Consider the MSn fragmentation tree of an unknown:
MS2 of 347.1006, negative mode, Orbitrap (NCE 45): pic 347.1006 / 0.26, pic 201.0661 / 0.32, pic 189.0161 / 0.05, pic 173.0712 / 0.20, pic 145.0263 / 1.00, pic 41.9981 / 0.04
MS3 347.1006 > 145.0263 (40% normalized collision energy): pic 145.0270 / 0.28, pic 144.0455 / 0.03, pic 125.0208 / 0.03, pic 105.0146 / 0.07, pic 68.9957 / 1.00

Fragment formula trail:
C18H14F3N2O2- -(C11H10N2O2)-> C7H4F3-
Which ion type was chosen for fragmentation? [M-H]-. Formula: C18H15F3N2O2. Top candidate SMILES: O=C(Nc1cccc(N2CCCC2=O)c1)c1ccc(C(F)(F)F)cc1.
